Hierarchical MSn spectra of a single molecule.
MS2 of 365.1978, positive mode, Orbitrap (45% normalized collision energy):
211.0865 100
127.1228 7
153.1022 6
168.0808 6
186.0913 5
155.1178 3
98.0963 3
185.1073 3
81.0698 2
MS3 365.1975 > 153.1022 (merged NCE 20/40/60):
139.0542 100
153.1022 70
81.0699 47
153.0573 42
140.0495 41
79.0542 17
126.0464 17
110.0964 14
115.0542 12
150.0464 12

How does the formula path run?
C21H25N4O2+ -(C13H12N2O)-> C8H13N2O+
1. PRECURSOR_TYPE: [M+H]+
2. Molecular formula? C21H24N4O2
3. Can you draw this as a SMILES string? C1C(=O)NC2CCCCC2N1C(=O)Nc1ccc(-c2ccccc2)c(C)n1
